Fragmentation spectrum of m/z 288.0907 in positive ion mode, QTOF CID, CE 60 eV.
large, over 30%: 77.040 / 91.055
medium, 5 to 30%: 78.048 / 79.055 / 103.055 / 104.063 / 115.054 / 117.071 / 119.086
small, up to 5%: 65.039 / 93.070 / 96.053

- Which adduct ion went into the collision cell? [M+H]+
- Molecular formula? C12H17NO5S
- Name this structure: (2R)-2-hydroxy-3-(2,4,6-trimethylbenzenesulfonamido)propanoic acid
- Any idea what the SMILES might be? Cc1cc(C)cc(C)c1S(=O)(=O)NCC(O)C(=O)O
